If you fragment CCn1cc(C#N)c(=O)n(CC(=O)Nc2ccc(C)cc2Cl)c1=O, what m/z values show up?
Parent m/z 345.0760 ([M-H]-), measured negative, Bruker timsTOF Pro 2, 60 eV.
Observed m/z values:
peak_mz:
140.027,104.051,81.993,164.048,107.025,223.028,95.061,166.008,224.022,107.049,179.063
intensity:
100,52,45,37,26,24,21,11,10,9,5
label:
C7H7ClN-,C7H6N-,-,-,C5H3N2O-,-,C5H7N2-,C8H5ClNO-,-,-,-
Collision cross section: 188.6
